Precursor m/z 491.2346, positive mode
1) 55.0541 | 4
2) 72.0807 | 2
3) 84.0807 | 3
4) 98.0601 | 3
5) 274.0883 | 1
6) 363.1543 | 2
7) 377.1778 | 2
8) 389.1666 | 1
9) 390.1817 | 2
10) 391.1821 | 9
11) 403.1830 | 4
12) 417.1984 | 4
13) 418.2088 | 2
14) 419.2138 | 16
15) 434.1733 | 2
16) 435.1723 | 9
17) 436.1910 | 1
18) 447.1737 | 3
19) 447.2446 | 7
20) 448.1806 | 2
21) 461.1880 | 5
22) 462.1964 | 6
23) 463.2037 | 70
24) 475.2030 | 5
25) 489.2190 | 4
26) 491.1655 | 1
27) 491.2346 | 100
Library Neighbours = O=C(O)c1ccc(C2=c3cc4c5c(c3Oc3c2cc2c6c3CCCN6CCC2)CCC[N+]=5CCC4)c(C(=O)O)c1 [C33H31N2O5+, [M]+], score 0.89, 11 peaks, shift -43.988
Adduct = [M]+
Formula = C32H31N2O3+
Fragments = 463.2037 C30H27N2O3+; 419.2138 C29H27N2O+; 391.1821 C27H23N2O+
Neutral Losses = C2H4 (ethylene) to 463.2037
Smiles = C1CCc2cc3c(c4c2N1CCC4)Oc1c2c4c(cc1=C3c1ccccc1C(=O)O)CCC[N+]=4CCC2
Instrument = Orbitrap ID-X
Collision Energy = NCE 75%
